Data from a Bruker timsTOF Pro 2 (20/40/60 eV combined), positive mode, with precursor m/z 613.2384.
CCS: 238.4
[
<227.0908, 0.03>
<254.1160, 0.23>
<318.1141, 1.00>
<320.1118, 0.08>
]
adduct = [2M+Na]+
formula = C15H21NO3S
fragments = 318.1141 C15H21NNaO3S+; 254.1160 C14H17NNaO2+
groups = amide, benzene ring
smiles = CC(CS(C)=O)C(=O)NC1CCCOc2ccccc21
